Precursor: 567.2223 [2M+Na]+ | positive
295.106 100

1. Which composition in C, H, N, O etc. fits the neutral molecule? C15H16N2O3
2. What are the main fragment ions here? 295.106 C15H16N2NaO3+
3. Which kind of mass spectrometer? Bruker timsTOF Pro 2
4. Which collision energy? 20/40/60 eV combined
5. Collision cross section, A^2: 222.9
